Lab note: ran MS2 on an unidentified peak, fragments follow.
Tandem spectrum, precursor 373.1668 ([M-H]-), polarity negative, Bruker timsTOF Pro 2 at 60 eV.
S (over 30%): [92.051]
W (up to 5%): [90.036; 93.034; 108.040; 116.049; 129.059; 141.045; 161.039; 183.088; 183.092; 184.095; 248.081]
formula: C22H22N4O2
groups: amide, aniline nitrogen, benzene ring, pyrazole
name: 5-cyclopropyl-N-(4-methyl-3,4-dihydro-2H-1,4-benzoxazin-6-yl)-1-phenyl-1H-pyrazole-4-carboxamide
smiles: CN1CCOc2ccc(NC(=O)c3cnn(-c4ccccc4)c3C3CC3)cc21
